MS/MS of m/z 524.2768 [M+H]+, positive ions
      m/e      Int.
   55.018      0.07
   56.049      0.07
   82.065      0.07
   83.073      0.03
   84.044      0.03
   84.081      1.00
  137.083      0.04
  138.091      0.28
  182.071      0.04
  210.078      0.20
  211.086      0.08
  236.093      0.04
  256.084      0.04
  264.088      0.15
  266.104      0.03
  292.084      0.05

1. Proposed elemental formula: C30H33N7O2
2. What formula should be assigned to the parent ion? C30H34N7O2+
3. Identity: Discontinued See A191400
4. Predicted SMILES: C=CC(=O)N1CCCC(n2nc(-c3cccc(C(=O)Nc4ccc(C(C)C)c(C)c4)c3)c3c(N)ncnc32)C1
5. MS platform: Orbitrap ID-X
6. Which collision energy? NCE 60%
